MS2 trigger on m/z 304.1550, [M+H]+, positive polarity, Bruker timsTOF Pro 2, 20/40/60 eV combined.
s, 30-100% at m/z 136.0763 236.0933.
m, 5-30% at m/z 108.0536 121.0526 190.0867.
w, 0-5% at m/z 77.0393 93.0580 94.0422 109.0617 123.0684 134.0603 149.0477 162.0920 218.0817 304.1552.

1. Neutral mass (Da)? 303.1471
2. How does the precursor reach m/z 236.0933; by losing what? C5H8
3. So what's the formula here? C17H21NO4
4. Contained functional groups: ester; lactam; methoxy; benzene ring
5. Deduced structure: COc1ccc(N2CC(C(=O)OC(C)C3CC3)CC2=O)cc1
